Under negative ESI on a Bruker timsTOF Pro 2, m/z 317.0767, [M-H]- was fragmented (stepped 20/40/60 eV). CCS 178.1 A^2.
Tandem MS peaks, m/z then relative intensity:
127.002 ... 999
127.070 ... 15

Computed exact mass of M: 318.0838
What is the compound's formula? C16H15FN2O2S
SMILES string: c1(NC(=O)CCSc2ccc(F)cc2)cccc(C(N)=O)c1
